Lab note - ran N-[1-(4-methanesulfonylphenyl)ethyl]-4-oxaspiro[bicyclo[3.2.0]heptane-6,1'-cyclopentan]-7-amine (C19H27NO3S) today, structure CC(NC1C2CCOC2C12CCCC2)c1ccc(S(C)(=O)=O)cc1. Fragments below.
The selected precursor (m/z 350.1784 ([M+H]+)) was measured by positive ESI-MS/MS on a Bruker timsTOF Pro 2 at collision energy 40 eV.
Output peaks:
# intense
121.0654 [C8H9O+]
# moderate
81.0703 [C6H9+],83.0494 [C5H7O+],91.0546 [C7H7+],93.0702 [C7H9+],105.0703 [C8H9+],151.1123 [C10H15O+],183.0478 [C9H11O2S+]
Collision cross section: 189.1
